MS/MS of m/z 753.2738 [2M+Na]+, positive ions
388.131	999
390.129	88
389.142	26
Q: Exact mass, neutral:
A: 365.1409
Q: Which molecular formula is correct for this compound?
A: C17H23N3O4S
Q: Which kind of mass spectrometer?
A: Bruker timsTOF Pro 2
Q: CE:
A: 40 eV
Q: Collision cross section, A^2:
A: 256.9
